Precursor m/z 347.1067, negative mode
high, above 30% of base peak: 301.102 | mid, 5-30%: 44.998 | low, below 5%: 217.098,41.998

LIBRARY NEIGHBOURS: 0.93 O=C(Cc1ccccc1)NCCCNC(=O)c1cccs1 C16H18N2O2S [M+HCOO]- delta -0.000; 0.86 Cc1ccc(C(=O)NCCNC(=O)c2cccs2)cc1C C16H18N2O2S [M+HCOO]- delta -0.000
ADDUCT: [M+HCOO]-
FORMULA: C16H18N2O2S
GROUPS: amide, benzene ring, thiophene
SMILES: CCc1ccc(C(=O)NCCNC(=O)c2cccs2)cc1
NAME: N-(2-{[(4-ethylphenyl)carbonyl]amino}ethyl)thiophene-2-carboxamide
INSTRUMENT: Orbitrap ID-X
COLLISION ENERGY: NCE 15
